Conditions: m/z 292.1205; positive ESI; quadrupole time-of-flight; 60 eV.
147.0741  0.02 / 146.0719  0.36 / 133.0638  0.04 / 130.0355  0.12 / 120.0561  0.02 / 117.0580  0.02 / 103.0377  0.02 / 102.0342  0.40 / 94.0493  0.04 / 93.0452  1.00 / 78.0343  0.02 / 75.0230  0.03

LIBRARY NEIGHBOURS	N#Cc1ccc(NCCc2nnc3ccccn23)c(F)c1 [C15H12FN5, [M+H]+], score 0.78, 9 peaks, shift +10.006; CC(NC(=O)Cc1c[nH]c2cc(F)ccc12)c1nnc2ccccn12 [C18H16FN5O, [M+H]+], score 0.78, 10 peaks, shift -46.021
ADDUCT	[M+H]+
CANDIDATE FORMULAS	C10H18ClF4N3 (+2.4 ppm), C16H13N5O (+4.2 ppm), C15H17NO5 (+8.8 ppm); 30 CHNOPSFCl formulas within 10 ppm
FORMULA	C16H13N5O
SMILES	N#Cc1cccc(C(=O)NCCc2nnc3ccccn23)c1
NAME	3-cyano-N-(2-{[1,2,4]triazolo[4,3-a]pyridin-3-yl}ethyl)benzamide
